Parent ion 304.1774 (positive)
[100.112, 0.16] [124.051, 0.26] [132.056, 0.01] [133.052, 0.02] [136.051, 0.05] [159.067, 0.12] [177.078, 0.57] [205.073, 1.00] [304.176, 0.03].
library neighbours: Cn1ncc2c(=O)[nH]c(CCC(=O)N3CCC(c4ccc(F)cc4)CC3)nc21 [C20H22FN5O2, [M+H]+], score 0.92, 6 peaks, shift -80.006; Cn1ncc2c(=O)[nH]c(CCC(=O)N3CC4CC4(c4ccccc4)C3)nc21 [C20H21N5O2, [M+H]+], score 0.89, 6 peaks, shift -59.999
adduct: [M+H]+
formula: C15H21N5O2
precursor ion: C15H22N5O2+
fragments: 205.073 C9H9N4O2+; 177.078 C8H9N4O+; 159.067 C8H7N4+; 100.112 C6H14N+
rdbe: 8
groups: amide, pyrazole, pyrimidine
name: N-cyclobutyl-N-ethyl-3-{1-methyl-4-oxo-1H,4H,5H-pyrazolo[3,4-d]pyrimidin-6-yl}propanamide
smiles: n1(C)ncc2c(=O)[nH]c(CCC(=O)N(CC)C3CCC3)nc21
instrument: Bruker timsTOF Pro 2
collision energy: stepped 20/40/60 eV
ccs: 172.3
